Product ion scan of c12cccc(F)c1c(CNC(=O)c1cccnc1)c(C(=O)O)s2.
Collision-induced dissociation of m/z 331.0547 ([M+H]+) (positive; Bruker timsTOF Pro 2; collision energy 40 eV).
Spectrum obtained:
mz | 78.0340 | 79.0420 | 80.0498 | 106.0294 | 108.0449 | 109.0455 | 123.0560 | 135.0560 | 149.0352 | 153.0174 | 161.0063 | 165.0175 | 181.0127 | 189.0011 | 206.0068 | 209.0072 | 211.0030
norm. int. | 29 | 4 | 16 | 40 | 13 | 12 | 61 | 3 | 5 | 40 | 4 | 24 | 12 | 5 | 4 | 100 | 5
